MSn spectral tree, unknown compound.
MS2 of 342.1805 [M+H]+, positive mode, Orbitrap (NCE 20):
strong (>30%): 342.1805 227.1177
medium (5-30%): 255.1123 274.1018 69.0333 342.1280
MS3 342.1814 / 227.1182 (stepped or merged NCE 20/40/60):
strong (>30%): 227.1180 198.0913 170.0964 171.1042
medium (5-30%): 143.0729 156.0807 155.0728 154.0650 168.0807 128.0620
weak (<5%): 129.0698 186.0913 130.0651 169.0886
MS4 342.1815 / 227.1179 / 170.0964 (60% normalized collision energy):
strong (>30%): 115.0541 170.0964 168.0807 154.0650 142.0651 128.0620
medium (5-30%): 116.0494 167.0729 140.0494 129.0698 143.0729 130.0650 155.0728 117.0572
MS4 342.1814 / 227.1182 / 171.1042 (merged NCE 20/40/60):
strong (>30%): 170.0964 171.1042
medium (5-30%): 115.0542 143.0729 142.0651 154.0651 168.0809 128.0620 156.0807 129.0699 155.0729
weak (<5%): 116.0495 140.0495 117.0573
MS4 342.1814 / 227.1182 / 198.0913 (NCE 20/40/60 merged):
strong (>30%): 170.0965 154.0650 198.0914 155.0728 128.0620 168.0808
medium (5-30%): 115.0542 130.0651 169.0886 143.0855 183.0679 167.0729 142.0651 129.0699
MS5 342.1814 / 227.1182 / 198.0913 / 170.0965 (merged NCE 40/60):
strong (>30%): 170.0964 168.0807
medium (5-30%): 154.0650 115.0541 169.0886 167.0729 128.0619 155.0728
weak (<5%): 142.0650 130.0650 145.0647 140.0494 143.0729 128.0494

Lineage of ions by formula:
C19H24N3O3+, minus C5H9NO2 gives C14H15N2O+, minus C2H3NO gives C12H12N+
C19H24N3O3+, minus C5H9NO2 gives C14H15N2O+, minus C2H2NO gives C12H13N+
C19H24N3O3+, minus C5H9NO2 gives C14H15N2O+, minus CH3N gives C13H12NO+, minus CO gives C12H12N+
{"formula": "C19H23N3O3", "smiles": "CCc1nc2ccccc2c(C(=O)NCC(=O)N2CCOCC2)c1C"}
